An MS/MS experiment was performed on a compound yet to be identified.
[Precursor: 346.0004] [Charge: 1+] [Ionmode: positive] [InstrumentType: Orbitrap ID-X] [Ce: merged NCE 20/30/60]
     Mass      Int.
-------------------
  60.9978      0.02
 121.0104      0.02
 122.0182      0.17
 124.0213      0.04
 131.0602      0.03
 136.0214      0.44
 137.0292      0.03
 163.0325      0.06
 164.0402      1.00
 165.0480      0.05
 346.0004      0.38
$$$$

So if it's [M+H]+, the molecule itself is 346.0004 - 1.0073 = 344.9931 Da.
Elemental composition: C15H12BrN3S, -1.2 ppm, RDBE 11.
MS2 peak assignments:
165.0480 C8H9N2S+, loss of C7H4BrN
164.0402 C8H8N2S+, loss of C7H5BrN
163.0325 C8H7N2S+, loss of C7H6BrN
Bond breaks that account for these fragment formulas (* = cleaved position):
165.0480 *N=c1sc2ccccc2n1C
164.0402 *N=c1sc2ccccc2n1C
163.0325 *N=c1sc2ccccc2n1C
Identified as Cn1c(=NN=Cc2ccc(Br)cc2)sc2ccccc21 (molecular formula C15H12BrN3S).
